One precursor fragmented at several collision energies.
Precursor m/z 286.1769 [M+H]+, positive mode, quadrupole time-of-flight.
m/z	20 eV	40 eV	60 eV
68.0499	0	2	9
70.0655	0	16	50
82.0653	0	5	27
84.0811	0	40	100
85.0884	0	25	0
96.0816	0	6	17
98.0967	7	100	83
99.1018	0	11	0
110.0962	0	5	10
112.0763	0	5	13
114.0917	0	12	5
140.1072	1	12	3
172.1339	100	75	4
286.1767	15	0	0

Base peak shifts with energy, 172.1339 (C9H18NO2+) first, then 84.0811 (C5H10N+) at the top of the ramp.
fragments: 172.1339 C9H18NO2+, 140.1072 C8H14NO+, 114.0917 C6H12NO+, 112.0763 C6H10NO+, 98.0967 C6H12N+, 96.0816 C6H10N+, 85.0884 C5H11N+, 84.0811 C5H10N+
formula: C13H23N3O4
smiles: COCc1nc(CN2CC(COC)OC(C)(C)C2)no1
